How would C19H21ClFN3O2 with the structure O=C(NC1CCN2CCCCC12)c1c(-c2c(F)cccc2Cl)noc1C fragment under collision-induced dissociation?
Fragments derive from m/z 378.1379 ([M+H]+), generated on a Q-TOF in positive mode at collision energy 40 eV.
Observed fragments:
         M/Z       height
     195.997          100
     124.113           35
      96.082           14
     122.097           14
     378.139           13
     376.123            6
     168.002            5
     238.007            4
     167.119            3
     139.124            2
